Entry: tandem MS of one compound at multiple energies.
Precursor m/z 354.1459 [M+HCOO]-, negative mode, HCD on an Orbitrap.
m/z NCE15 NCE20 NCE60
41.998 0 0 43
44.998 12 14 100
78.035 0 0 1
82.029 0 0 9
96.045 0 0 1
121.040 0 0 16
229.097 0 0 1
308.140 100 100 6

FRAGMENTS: 308.140 C18H18N3O2-; 41.998 CNO-
FORMULA: C18H19N3O2
SMILES: O=C(NCC1CC(=O)N(Cc2ccccc2)C1)c1cccnc1
